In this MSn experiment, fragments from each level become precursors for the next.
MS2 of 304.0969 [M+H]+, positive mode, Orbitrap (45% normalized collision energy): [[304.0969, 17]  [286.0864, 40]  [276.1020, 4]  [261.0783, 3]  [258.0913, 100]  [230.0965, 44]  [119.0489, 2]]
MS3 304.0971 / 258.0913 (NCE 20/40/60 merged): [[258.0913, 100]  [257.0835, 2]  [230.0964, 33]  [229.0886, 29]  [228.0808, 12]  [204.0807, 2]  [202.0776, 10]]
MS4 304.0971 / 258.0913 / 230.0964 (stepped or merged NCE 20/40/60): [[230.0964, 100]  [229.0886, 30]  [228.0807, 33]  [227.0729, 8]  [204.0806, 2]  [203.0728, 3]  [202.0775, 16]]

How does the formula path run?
C19H14NO3+, minus CH2O2 gives C18H12NO+, minus CO gives C17H12N+
Q: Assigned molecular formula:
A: C19H13NO3
Q: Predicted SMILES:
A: Cc1ccc2cc(-c3nc4ccccc4cc3C(=O)O)oc2c1
